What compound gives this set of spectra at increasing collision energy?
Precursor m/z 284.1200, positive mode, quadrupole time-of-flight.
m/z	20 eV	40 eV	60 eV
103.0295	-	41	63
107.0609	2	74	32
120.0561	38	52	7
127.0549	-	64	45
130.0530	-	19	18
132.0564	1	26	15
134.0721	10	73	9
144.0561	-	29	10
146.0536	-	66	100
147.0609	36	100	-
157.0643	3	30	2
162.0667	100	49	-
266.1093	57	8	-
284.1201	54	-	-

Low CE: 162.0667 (C8H8N3O+) most intense. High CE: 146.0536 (C10H7F+) most intense.
1. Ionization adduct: [M+H]+
2. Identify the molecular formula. C16H14FN3O
3. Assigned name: 2-[2-(3-fluorophenyl)-4-hydroxypyrrolidin-1-yl]pyridine-3-carbonitrile
4. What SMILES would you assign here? N#Cc1cccnc1N1CC(O)CC1c1cccc(F)c1
